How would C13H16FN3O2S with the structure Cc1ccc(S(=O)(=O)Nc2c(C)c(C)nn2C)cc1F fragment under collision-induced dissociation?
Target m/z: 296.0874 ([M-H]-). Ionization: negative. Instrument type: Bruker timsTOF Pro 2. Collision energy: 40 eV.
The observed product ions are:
#mass/charge	Relative intensity %
63.9628	3
89.0396	8
109.0459	100
124.0569	4
124.0879	89
125.0404	16
149.0519	5
173.0077	70
189.0840	2
216.0944	17
217.1018	20
232.1248	11
296.0867	36
